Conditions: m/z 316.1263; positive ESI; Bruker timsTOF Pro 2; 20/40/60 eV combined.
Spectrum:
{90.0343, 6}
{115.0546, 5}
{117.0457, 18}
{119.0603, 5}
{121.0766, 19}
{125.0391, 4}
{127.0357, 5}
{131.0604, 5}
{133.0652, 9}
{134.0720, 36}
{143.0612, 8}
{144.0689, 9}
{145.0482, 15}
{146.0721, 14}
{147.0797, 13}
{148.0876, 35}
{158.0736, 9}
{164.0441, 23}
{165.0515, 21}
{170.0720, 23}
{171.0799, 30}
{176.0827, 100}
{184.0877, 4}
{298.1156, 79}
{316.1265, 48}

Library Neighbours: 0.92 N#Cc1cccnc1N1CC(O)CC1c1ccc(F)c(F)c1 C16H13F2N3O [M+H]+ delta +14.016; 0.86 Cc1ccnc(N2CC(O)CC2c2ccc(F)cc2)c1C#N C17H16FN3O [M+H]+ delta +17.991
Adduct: [M+H]+
Candidate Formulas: C17H15F2N3O (+2.2 ppm), C14H22ClN3OS (+5.8 ppm), C12H24ClFNO3P (+7.6 ppm), C14H19F2N3OS (-8.5 ppm), C11H20ClF2N3O3 (+9.2 ppm); 42 CHNOPSFCl formulas within 10 ppm
Formula: C17H15F2N3O
Groups: alcohol, nitrile, benzene ring, pyridine, pyrrolidine, aryl fluoride
Smiles: Cc1ccnc(N2CC(O)CC2c2ccc(F)c(F)c2)c1C#N
